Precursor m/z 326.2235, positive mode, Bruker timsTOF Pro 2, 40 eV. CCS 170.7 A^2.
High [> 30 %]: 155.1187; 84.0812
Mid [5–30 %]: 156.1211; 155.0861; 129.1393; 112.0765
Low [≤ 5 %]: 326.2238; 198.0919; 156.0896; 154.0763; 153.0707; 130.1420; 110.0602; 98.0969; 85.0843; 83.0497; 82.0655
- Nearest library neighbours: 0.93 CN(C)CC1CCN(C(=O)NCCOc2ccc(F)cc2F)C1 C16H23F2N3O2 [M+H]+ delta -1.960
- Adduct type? [M+H]+
- Monoisotopic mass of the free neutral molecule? 325.2154
- Provide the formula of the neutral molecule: C20H27N3O
- Main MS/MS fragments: 155.1187 C8H15N2O+; 155.0861 C12H11+; 129.1393 C7H17N2+; 112.0765 C6H10NO+; 84.0812 C5H10N+
- Identify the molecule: 3-[(dimethylamino)methyl]-N-[2-(naphthalen-2-yl)ethyl]pyrrolidine-1-carboxamide
- Structure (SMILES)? C(Cc1ccc2ccccc2c1)NC(=O)N1CCC(CN(C)C)C1
